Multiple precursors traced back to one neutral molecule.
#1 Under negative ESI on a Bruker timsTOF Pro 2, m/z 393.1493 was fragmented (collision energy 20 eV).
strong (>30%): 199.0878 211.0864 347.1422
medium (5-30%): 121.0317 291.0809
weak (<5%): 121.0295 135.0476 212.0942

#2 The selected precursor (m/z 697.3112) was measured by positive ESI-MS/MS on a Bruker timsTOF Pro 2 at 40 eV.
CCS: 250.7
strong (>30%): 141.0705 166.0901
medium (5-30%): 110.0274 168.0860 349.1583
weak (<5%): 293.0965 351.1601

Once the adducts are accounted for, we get 348.1511 from 393.1493 as [M+HCOO]-, 348.1520 from 697.3112 as [2M+H]+.
1. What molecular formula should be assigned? C18H24N2O3S
2. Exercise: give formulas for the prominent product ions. from the [2M+H]+ precursor, 349.1583 C18H25N2O3S+, 166.0901 C6H16NO2S+, 141.0705 C11H9+, 110.0274 C2H8NO2S+
3. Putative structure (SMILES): CC(C)(C)S(=O)(=O)CCNC(=O)NCc1ccc2ccccc2c1
